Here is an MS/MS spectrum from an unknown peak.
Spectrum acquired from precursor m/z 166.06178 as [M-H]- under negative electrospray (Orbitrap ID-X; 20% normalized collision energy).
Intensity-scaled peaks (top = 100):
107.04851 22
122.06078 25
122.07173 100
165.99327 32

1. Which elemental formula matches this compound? C7H9N3O2
2. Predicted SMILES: CN(CC(=O)O)c1cnccn1
3. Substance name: 2-[methyl(pyrazin-2-yl)amino]acetic acid
